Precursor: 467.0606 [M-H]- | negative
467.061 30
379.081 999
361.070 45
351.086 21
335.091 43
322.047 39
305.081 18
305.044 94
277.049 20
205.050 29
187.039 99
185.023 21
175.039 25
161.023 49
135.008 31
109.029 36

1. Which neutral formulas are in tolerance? C21H19Cl2F5O2 (-0.7 ppm), C23H18ClF4O2P (+2.1 ppm), C22H18Cl2N6S (-2.6 ppm), C23H16O11 (-3.0 ppm), C14H10F2N10O7 (-5.0 ppm); 233 CHNOPSFCl formulas within 5 ppm
2. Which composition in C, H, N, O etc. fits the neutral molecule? C23H16O11
3. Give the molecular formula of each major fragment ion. 379.081 C21H15O7-, 361.070 C21H13O6-, 335.091 C20H15O5-, 187.039 C11H7O3-, 161.023 C9H5O3-
4. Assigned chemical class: 1-benzopyrans
5. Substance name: cromolyn
6. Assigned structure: c1(C(=O)O)cc(=O)c2c(OCC(O)COc3cccc4oc(C(=O)O)cc(=O)c34)cccc2o1
7. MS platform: Orbitrap ID-X
8. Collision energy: NCE 20%
